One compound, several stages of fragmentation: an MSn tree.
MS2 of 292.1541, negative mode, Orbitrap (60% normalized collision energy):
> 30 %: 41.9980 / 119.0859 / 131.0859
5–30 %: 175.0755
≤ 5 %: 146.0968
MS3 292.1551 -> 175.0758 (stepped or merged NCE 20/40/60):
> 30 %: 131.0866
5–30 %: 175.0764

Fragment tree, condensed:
C16H22NO4- -(C5H11NO2)-> C11H11O2-
Question: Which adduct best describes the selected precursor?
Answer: [M-H]-
Question: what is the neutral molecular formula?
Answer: C16H23NO4
Question: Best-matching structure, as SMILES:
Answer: Cc1cc(C)cc(CC(NC(=O)OC(C)(C)C)C(=O)O)c1
Question: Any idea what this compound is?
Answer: Boc-Phe(3,5-Me)-OH
